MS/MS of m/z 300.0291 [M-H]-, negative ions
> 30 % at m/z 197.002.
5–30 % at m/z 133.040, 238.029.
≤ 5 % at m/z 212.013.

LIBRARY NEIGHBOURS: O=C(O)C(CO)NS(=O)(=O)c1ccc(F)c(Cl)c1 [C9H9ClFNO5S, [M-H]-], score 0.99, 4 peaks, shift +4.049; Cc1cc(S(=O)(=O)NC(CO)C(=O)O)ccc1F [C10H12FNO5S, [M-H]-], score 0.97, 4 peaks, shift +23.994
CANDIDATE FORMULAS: C10H11N3O6S (-1.6 ppm), C10H8F5NO4 (-3.2 ppm), C8H8ClF4N5O (+3.4 ppm), C9H14F2NO4PS (+4.8 ppm); 33 CHNOPSFCl formulas within 5 ppm
FORMULA: C10H11N3O6S
RDBE: 7
SMILES: O=C(O)C(CO)NS(=O)(=O)c1ccc2[nH]c(=O)[nH]c2c1
INSTRUMENT: Orbitrap ID-X
COLLISION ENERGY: NCE 30
